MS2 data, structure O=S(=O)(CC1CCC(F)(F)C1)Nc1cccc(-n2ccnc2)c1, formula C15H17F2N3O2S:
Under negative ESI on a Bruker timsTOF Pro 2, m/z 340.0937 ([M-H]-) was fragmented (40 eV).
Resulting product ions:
340.095:10 320.089:5 221.027:2 158.072:64 157.064:100 156.057:13 129.036:3 67.031:3
Ion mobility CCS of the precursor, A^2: 177.9
